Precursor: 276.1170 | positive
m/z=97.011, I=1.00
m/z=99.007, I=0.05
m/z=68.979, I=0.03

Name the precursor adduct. [M+H]+
Neutral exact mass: 275.1092
Possible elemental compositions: C6H19ClFN7S (+0.7 ppm), C14H17N3OS (+1.8 ppm), C19H14FN (-4.7 ppm), C9H17F4N3S (+6.5 ppm), C7H14FN9S (+7.4 ppm); 26 CHNOPSFCl formulas within 10 ppm
Top-ranked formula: C14H17N3OS
Which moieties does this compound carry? amide, thiophene, pyrazole
Structure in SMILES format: CCN(Cc1cccs1)C(=O)c1cc(C2CC2)[nH]n1
So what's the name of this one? 5-cyclopropyl-N-ethyl-N-[(thiophen-2-yl)methyl]-1H-pyrazole-3-carboxamide
Which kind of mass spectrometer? Bruker timsTOF Pro 2
Which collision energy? 60 eV
Collision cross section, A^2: 164.2
